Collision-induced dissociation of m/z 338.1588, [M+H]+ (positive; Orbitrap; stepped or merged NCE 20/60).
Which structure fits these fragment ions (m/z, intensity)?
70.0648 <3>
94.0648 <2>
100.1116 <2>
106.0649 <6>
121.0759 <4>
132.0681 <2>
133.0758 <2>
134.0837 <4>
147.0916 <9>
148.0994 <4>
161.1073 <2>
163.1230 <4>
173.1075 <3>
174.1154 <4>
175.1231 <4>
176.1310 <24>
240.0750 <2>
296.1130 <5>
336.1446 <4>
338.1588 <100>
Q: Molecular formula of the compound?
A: C16H18F3N5
Q: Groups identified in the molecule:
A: aniline nitrogen, pyridine, pyrrolidine, pyrimidine, trifluoromethyl
Q: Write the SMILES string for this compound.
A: Cc1cc(CNc2nccc(C(F)(F)F)n2)cc(N2CCCC2)n1
